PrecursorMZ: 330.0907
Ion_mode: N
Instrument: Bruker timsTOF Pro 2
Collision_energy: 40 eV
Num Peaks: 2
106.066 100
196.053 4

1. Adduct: [M-H]-
2. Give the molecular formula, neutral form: C18H18ClNO3
3. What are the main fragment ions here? 196.053 C10H11ClNO-, 106.066 C7H8N-
4. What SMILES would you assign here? Cc1ccc(CCC(=O)Nc2cc(C(=O)O)ccc2C)cc1Cl
5. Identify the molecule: 3-[3-(3-chloro-4-methylphenyl)propanamido]-4-methylbenzoic acid
